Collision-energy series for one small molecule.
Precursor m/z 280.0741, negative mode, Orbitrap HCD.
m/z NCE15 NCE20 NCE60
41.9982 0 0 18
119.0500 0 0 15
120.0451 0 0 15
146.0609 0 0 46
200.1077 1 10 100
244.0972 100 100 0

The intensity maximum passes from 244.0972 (C14H14NO3-) at low energy to 200.1077 (C13H14NO-) at high energy.
Question: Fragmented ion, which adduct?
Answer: [M+Cl]-
Question: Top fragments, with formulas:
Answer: 244.0972 C14H14NO3-, 200.1077 C13H14NO-, 146.0609 C9H8NO-, 120.0451 C7H6NO-, 41.9982 CNO-
Question: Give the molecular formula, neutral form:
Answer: C14H15NO3
Question: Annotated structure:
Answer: C1C=CCC(NC(=O)c2cccc(C(=O)O)c2)C1
